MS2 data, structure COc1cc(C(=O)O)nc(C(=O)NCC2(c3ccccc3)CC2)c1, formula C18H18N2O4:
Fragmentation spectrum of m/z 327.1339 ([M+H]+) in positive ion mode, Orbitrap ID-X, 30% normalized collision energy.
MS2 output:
91.054, 15 = C7H7+; 103.054, 19 = C8H7+; 129.070, 5 = C10H9+;
131.085, 100 = C10H11+; 170.045, 19; 197.056, 41 = C8H9N2O4+
